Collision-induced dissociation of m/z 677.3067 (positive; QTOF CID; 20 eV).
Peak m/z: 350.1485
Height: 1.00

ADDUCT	[2M+Na]+
NEUTRAL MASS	327.1583
FORMULA	C18H21N3O3
FRAGMENTS	350.1485 C18H21N3NaO3+
